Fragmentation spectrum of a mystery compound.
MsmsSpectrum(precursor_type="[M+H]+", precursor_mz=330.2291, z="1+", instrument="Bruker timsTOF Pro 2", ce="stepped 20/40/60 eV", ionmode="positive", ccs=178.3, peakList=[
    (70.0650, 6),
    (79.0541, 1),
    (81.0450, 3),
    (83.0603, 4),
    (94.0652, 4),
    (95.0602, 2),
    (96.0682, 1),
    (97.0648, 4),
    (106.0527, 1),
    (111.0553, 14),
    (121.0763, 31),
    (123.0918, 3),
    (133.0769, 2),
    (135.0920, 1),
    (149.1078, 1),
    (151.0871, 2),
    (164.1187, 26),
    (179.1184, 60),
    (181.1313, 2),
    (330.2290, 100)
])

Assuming [M+H]+, subtracting the adduct gives 330.2291 - 1.0073 = 329.2218 Da for the neutral.
At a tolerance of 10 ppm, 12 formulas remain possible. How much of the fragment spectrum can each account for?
C10H29ClFN9 -0.1 ppm, 39%
C18H27N5O +0.8 ppm, 100%
C15H28FN5O2 -2.7 ppm, 100%
C16H32N3O2P -4.2 ppm, 98%
C15H31N5OS -9.4 ppm, 99%
Tie-break: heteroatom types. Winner C18H27N5O (+0.8 ppm, RDBE 8); runner-up C15H28FN5O2 needs more element kinds.
Assign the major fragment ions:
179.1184 C10H15N2O+, loss of C8H13N3
164.1187 C9H14N3+, loss of C9H14N2O
123.0918 C7H11N2+, loss of C11H17N3O
121.0763 C7H9N2+, loss of C11H19N3O
111.0553 C5H7N2O+, loss of C13H21N3
97.0648 C6H9O+, loss of C12H19N5
94.0652 C6H8N+, loss of C12H20N4O
83.0603 C4H7N2+, loss of C14H21N3O
70.0650 C4H8N+, loss of C14H20N4O
Annotation: Cn1ccnc1C1OCCCC1CN1CCC(c2c[nH]cn2)CC1, C18H27N5O
